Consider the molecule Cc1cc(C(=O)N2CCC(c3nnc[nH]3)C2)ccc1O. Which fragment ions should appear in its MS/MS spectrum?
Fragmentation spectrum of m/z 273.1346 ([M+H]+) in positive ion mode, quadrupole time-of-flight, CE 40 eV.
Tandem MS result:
77.039/11 (C6H5+)
79.055/8 (C6H7+)
107.050/18 (C7H7O+)
110.072/13 (C5H8N3+)
135.045/100 (C8H7O2+)
137.083/2 (C6H9N4+)
139.099/29 (C6H11N4+)
Ion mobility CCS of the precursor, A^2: 164.7
